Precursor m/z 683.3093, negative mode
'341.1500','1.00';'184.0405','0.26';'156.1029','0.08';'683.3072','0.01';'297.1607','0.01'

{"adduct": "[2M-H]-", "neutral_mass": "342.1580", "formula": "C19H22N2O4", "rdbe": "10", "smiles": "O=C(O)CCC1CCCN(C(=O)Cn2ccc(=O)c3ccccc32)C1", "instrument": "Bruker timsTOF Pro 2", "collision_energy": "20/40/60 eV combined", "ccs": "253.4"}
